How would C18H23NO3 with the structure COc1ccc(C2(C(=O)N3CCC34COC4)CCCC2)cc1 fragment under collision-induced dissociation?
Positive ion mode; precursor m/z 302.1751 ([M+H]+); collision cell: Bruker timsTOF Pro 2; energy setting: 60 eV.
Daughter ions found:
BEGIN PEAKS
77.0385[9] (C6H5+)
78.0460[4] (C6H6+)
91.0546[14] (C7H7+)
119.0494[3] (C8H7O+)
121.0653[100] (C8H9O+)
134.0717[7] (C9H10O+)
END PEAKS
CCS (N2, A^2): 170.2
